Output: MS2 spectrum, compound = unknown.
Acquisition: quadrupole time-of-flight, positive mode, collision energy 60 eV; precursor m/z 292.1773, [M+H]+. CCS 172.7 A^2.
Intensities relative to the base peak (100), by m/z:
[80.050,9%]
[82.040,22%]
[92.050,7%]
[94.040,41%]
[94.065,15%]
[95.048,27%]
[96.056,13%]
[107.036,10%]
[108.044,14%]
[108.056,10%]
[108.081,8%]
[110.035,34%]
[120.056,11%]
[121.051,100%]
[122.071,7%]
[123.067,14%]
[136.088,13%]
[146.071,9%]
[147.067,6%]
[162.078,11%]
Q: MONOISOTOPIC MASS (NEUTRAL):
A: 291.1695
Q: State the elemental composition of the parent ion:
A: C14H22N5O2+
Q: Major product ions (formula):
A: 121.051 C5H5N4+, 95.048 C6H7O+, 94.065 C6H8N+
Q: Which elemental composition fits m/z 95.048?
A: C6H7O+
Q: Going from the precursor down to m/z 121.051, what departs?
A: C9H17NO2
Q: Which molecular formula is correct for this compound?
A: C14H21N5O2
Q: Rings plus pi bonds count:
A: 7
Q: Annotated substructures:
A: methoxy; morpholine; pyrimidine
Q: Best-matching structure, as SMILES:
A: n12cnnc1cc(N1CC(COC)OC(C)(C)C1)nc2C
